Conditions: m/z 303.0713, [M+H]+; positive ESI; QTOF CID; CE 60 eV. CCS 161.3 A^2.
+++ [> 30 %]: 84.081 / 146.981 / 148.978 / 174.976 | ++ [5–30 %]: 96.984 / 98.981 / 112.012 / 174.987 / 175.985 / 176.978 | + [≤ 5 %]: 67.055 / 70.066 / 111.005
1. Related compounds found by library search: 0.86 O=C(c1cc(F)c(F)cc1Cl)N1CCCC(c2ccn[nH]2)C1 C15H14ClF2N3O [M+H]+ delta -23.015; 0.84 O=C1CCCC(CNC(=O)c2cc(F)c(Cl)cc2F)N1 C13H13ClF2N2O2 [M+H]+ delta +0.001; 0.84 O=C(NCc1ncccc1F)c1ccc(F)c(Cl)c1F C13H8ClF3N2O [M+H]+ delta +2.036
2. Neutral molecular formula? C13H13ClF2N2O2
3. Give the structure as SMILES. O=C(NC1CCCCNC1=O)c1cc(F)c(F)cc1Cl
4. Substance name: 2-chloro-4,5-difluoro-N-(2-oxoazepan-3-yl)benzamide
